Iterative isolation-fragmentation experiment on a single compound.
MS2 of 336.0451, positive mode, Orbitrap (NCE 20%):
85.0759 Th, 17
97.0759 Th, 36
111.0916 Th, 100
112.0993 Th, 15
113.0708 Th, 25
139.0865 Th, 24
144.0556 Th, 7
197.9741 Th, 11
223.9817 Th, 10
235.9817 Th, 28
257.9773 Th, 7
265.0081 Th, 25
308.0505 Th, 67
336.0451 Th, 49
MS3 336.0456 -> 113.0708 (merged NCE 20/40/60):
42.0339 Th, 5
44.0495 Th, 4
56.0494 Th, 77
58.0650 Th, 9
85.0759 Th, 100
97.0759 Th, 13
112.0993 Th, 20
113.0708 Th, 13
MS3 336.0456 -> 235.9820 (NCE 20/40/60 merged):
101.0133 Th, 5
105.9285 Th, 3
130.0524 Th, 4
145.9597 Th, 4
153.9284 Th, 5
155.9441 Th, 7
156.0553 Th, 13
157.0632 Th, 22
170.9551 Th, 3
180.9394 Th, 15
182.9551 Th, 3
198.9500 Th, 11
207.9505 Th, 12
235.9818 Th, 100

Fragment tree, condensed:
C13H15BrN5O+ -(C8H6BrN3)-> C5H9N2O+
C13H15BrN5O+ -(C4H8N2O)-> C9H7BrN3+
Adduct: [M+H]+
What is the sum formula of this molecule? C13H14BrN5O
Output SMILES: N#Cc1cc(Br)cnc1N1CC(N2CCNC(=O)C2)C1
